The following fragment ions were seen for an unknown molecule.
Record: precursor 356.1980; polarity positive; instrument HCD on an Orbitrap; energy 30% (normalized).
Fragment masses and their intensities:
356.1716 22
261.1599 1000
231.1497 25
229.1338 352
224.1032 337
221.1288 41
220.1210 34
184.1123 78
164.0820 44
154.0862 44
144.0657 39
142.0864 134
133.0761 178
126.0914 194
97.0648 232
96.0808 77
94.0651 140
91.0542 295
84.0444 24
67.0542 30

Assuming [M+H]+, what neutral mass results? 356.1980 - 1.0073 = 355.1907 Da.
Candidates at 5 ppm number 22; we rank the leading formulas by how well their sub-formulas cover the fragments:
C20H25N3O3 +3.2 ppm, 100%
C17H26FN3O4 0.0 ppm, 87%
C13H31ClN5O2P +0.9 ppm, 74%
C10H23F2N9O3 +4.3 ppm, 74%
Fragment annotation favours C20H25N3O3, with a +3.2 ppm error and RDBE of 10.
Annotated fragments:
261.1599 C15H21N2O2+, loss of C5H5NO
229.1338 C14H17N2O+, loss of C6H9NO2
133.0761 C8H9N2+, loss of C12H17NO3
126.0914 C7H12NO+, loss of C13H14N2O2
97.0648 C6H9O+, loss of C14H17N3O2
94.0651 C6H8N+, loss of C14H18N2O3
91.0542 C7H7+, loss of C13H19N3O3; benzyl/tropylium
For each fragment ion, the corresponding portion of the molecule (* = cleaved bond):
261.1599 *CC1CC(OC)CN1CC(=O)NCc1ccccc1
229.1338 *CC1CC(*)CN1CC(=O)NCc1ccccc1
126.0914 *CC1CC(OC)CN1C*
91.0542 *Cc1ccccc1
Compound: C1C(OC)CN(CC(=O)NCc2ccccc2)C1COc1cccnc1; Formula: C20H25N3O3
